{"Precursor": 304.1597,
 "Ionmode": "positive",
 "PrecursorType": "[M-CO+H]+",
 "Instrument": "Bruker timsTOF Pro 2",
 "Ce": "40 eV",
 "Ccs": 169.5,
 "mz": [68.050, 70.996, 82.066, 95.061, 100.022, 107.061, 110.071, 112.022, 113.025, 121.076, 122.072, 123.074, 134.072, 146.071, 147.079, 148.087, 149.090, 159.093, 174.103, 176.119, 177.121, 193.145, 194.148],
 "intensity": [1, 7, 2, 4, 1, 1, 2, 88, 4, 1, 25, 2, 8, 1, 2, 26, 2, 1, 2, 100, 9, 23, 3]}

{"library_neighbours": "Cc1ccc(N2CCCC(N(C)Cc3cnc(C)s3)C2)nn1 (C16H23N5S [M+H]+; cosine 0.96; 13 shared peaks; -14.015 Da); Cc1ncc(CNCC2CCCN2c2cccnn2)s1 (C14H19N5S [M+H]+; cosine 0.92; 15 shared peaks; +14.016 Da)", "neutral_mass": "331.1467", "formula": "C16H21N5OS", "smiles": "Cc1nc(CN2CCCN(C(=O)Nc3cccnc3)CC2)cs1", "name": "4-[(2-methyl-1,3-thiazol-4-yl)methyl]-N-(pyridin-3-yl)-1,4-diazepane-1-carboxamide"}
